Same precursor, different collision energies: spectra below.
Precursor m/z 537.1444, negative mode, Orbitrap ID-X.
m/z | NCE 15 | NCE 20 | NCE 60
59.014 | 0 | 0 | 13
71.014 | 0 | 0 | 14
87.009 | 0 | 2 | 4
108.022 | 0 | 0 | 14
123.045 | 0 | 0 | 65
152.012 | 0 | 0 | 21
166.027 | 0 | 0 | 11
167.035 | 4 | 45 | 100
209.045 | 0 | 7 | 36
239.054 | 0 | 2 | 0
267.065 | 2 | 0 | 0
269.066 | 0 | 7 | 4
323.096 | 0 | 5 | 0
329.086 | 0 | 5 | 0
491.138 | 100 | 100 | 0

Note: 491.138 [C20H27O14-] is the top peak at low CE, replaced by 167.035 [C8H7O4-] once the energy is high.
ADDUCT: [M+HCOO]-
FRAGMENTS: 491.138 C20H27O14-, 209.045 C10H9O5-, 167.035 C8H7O4-, 166.027 C8H6O4-, 152.012 C7H4O4-, 123.045 C7H7O2-, 108.022 C6H4O2-, 71.014 C3H3O2-
FORMULA: C20H28O14
NAME: 6-O-Vanilloylsucrose
SMILES: O(C1OC(COC(=O)c2ccc(O)c(OC)c2)C(O)C(O)C1O)C1(CO)OC(CO)C(O)C1O
